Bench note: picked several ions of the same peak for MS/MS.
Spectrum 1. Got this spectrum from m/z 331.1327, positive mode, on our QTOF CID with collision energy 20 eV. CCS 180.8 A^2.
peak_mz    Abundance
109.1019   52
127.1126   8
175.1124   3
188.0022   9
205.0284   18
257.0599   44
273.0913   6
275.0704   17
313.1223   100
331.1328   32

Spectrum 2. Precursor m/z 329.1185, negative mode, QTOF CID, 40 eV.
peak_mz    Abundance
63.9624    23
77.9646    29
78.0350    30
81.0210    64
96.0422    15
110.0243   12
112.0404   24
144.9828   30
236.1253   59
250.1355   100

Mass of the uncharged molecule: 330.1254 from 331.1327 as [M+H]+, 330.1258 from 329.1185 as [M-H]-.
1. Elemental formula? C14H22N2O5S
2. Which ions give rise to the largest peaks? from the [M-H]- precursor, 144.9828 C4H3NO3S-, 112.0404 C5H6NO2-, 78.0350 C5H4N-, 77.9646 NO2S-, 63.9624 O2S-
3. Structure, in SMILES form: CNS(=O)(=O)c1ccc(C(=O)NC2CC(C)(C)OC2(C)C)o1
4. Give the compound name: 5-(methylsulfamoyl)-N-(2,2,5,5-tetramethyloxolan-3-yl)furan-2-carboxamide
